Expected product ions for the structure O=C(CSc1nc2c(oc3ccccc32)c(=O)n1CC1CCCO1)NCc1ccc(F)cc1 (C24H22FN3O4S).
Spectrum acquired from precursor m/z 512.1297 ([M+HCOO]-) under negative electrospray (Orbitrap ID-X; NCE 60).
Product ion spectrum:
44.9977: 22
72.9748: 28 C2HOS-
132.0448: 59 C8H6NO-
158.0240: 32
174.0011: 28
285.0873: 100
301.0644: 23 C15H13N2O3S-
308.0834: 19
